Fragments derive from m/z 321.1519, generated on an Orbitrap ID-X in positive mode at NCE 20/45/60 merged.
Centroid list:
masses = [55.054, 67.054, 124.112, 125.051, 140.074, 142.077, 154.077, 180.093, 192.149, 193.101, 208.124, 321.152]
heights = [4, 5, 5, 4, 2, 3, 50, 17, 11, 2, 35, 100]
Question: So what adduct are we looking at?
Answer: [M+H]+
Question: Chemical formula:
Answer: C16H18F2N4O
Question: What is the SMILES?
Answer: CCc1ncnc(N2CCC(COc3ccc(F)cn3)C2)c1F
